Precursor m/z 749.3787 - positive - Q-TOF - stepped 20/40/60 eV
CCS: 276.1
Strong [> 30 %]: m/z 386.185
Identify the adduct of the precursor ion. [2M+Na]+
Empirical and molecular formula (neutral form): C22H25N3O2
